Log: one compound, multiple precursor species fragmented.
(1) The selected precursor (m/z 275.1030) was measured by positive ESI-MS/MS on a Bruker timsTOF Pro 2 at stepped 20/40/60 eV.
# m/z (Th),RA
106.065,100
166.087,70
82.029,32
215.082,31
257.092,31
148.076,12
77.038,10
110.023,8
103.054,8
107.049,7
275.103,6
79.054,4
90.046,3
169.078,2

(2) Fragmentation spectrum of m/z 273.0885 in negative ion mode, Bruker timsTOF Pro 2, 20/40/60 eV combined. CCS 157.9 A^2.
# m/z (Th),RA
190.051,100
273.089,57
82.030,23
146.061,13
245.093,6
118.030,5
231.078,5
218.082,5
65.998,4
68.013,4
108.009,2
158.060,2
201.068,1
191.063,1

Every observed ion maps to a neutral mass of 274.0957 from 275.1030 as [M+H]+, 274.0958 from 273.0885 as [M-H]-.
{"formula": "C14H14N2O4", "fragments": "from the [M+H]+ precursor, 257.092 C14H13N2O3+; 215.082 C12H11N2O2+; 166.087 C9H12NO2+; 106.065 C7H8N+; 82.029 C4H4NO+", "smiles": "O=C(O)CCc1ccc(NC(=O)Cc2ccon2)cc1"}
